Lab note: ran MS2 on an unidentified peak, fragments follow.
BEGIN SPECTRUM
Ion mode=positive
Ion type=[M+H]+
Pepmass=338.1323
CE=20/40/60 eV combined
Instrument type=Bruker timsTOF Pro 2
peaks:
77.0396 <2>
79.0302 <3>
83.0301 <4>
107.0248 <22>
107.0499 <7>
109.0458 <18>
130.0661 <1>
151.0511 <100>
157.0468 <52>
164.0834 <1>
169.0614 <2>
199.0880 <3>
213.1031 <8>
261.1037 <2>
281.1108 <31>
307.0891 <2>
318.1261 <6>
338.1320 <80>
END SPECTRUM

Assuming [M+H]+, what neutral mass results? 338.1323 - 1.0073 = 337.1250 Da.
For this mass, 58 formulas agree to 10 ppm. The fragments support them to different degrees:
C13H18F3N3O4 +0.2 ppm, 100%
C16H17F2N3O3 +3.6 ppm, 100%
C12H16FN9S +5.0 ppm, 100%
On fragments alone C16H17F2N3O3 and C13H18F3N3O4 are a draw. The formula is C16H17F2N3O3 (+3.6 ppm, RDBE 9).
The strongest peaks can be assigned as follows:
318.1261 C16H17FN3O3+, loss of hydrogen fluoride (FH)
157.0468 C8H7F2O+, loss of C8H11N3O2
Confirmed: CN(Cc1cccc(OC(F)F)c1)C(=O)c1cn2c(n1)COCC2 (C16H17F2N3O3).
